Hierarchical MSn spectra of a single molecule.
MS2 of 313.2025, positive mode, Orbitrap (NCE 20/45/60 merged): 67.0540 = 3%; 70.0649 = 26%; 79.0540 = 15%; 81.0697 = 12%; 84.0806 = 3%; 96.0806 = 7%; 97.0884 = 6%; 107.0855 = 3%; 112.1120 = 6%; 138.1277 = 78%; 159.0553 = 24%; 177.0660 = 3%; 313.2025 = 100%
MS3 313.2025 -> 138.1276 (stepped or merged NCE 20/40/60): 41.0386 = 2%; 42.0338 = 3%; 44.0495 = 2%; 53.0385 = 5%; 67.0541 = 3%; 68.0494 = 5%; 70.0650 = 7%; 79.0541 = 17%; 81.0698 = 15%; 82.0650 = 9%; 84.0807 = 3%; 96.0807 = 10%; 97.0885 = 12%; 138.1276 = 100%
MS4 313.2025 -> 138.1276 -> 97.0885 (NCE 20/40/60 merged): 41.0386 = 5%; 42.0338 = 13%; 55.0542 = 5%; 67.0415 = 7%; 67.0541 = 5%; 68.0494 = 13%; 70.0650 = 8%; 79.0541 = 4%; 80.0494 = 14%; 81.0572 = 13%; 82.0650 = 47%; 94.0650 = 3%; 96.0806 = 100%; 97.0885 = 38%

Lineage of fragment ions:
C18H25N4O+ -(C9H9N3O)-> C9H16N+ -(C3H5)-> C6H11N+
1. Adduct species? [M+H]+
2. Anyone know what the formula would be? C18H24N4O
3. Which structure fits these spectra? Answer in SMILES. CN1C2CCCC1CC(NC(=O)c1nn(C)c3ccccc13)C2
4. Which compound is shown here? granisetron
